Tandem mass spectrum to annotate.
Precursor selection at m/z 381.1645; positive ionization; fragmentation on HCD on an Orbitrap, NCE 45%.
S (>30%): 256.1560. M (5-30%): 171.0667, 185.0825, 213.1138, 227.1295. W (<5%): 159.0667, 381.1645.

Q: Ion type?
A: [M+H]+
Q: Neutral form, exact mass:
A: 380.1572
Q: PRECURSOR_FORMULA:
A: C17H20F3N6O+
Q: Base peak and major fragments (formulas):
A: 256.1560 C14H18N5+; 227.1295 C13H15N4+; 213.1138 C12H13N4+; 185.0825 C10H9N4+; 171.0667 C9H7N4+
Q: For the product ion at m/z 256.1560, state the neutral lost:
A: C3H2F3NO
Q: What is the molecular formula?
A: C17H19F3N6O
Q: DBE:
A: 10
Q: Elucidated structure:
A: CCC1CN(C(=O)NCC(F)(F)F)CC1c1cnc2cnc3[nH]ccc3n12
Q: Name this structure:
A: Upadacitinib
